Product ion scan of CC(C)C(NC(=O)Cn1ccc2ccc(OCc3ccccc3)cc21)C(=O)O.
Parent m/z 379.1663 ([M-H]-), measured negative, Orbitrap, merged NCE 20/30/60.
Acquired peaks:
Large: 116.071,379.164,144.044,132.044,131.037
Medium: 288.110,244.120,158.060,243.112,145.052,335.174
Small: 222.091
